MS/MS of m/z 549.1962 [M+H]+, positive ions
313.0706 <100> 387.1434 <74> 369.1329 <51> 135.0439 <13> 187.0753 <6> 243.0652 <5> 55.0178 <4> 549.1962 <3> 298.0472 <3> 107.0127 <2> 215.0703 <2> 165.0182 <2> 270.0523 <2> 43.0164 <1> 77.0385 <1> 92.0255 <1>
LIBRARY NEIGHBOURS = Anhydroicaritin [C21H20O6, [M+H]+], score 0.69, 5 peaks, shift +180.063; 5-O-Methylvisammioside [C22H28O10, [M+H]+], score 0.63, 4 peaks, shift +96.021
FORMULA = C27H32O12
FRAGMENTS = 387.1434 C21H23O7+; 369.1329 C21H21O6+; 313.0706 C17H13O6+
CLASS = Phenylpropanoids and polyketides > Flavonoids
SMILES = COc1ccc(-c2oc3c(CCC(C)(C)O)c(OC4OC(CO)C(O)C(O)C4O)cc(O)c3c(=O)c2O)cc1
NAME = Maohuoside A
INSTRUMENT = Orbitrap ID-X, MSn scans merged into one pseudo-MS2
COLLISION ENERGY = NCE 20/30/40/60 merged
